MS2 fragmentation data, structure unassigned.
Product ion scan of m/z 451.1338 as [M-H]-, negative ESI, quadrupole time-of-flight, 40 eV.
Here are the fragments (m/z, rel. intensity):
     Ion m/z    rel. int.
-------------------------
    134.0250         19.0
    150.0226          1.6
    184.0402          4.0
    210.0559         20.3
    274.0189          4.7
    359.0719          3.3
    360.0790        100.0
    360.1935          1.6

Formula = C24H24N2O5S
Smiles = O=C(Nc1ccc(OCc2ccccc2)cc1)c1cccc(S(=O)(=O)N2CCOCC2)c1
